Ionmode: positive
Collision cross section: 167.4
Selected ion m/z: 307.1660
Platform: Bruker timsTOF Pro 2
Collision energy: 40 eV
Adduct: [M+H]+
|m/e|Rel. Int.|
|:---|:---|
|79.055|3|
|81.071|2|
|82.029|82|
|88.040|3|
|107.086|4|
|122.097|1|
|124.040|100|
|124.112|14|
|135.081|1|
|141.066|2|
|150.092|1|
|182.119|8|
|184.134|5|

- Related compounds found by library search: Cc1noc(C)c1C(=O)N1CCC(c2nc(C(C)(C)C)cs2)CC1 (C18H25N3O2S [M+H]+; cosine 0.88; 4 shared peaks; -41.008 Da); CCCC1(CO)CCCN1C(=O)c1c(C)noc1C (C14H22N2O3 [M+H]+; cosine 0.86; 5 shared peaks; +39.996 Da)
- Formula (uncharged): C16H22N2O4
- What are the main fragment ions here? 184.134 C10H18NO2+, 182.119 C10H16NO2+, 124.112 C8H14N+, 124.040 C6H6NO2+, 82.029 C4H4NO+
- Translate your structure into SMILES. COC(=O)C1CC2CCCCC2N1C(=O)c1c(C)noc1C
